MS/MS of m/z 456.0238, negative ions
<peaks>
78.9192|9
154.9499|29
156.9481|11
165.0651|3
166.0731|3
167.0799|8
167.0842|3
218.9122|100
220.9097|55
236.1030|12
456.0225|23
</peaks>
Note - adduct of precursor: [M-H]-. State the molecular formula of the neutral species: C17H20BrN3O5S. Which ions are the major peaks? 236.1030 C11H14N3O3-, 218.9122 C6H4BrO2S-, 167.0842 C8H11N2O2-, 154.9499 C6H4Br-, 78.9192 Br-. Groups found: amide; imide; sulfonamide; benzene ring; pyrrolidine; aryl bromide. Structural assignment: C1(=O)NC(=O)C2(C)CN(C(=O)CN(C)S(=O)(=O)c3ccc(Br)cc3)CC12C. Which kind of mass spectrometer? Bruker timsTOF Pro 2. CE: 40 eV. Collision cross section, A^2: 188.2.
